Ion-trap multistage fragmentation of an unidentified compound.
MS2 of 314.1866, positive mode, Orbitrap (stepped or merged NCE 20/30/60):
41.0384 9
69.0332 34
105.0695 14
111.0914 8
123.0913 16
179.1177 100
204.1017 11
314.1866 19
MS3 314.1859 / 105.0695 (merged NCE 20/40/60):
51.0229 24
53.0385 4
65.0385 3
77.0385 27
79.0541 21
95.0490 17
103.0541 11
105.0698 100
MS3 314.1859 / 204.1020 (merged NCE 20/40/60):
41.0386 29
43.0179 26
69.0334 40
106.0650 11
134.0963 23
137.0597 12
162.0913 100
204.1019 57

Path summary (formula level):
C18H24N3O2+, minus C6H10N2 gives C12H14NO2+
Question: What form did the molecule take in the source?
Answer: [M+H]+
Question: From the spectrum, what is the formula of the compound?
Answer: C18H23N3O2
Question: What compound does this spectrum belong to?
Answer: N-(4-acetylphenyl)-2-methyl-3-(3,4,5-trimethyl-1H-pyrazol-1-yl)propanamide
Question: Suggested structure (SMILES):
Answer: CC(=O)c1ccc(NC(=O)C(C)Cn2nc(C)c(C)c2C)cc1
